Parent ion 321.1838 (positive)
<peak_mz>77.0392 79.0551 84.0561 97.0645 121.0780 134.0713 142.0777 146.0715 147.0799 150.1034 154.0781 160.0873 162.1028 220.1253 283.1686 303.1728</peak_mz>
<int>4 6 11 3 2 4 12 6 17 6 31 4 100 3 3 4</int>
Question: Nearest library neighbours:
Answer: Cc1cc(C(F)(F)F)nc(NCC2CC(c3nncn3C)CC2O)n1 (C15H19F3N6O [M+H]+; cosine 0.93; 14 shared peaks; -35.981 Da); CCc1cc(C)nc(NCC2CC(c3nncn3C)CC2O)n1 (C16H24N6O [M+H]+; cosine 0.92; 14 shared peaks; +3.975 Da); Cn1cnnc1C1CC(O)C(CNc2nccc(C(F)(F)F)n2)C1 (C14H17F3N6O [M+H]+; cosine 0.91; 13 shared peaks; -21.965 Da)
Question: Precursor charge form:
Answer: [M+H]+
Question: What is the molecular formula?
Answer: C15H21FN6O
Question: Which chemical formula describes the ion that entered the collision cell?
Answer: C15H22FN6O+
Question: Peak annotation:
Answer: 162.1028 C9H12N3+, 154.0781 C7H9FN3+, 142.0777 C6H9FN3+
Question: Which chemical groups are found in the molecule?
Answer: alcohol; pyrimidine; aryl fluoride
Question: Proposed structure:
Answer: CCc1ncnc(NCC2CC(c3nncn3C)CC2O)c1F
Question: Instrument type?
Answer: Bruker timsTOF Pro 2
Question: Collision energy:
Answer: 40 eV
Question: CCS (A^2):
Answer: 170.5
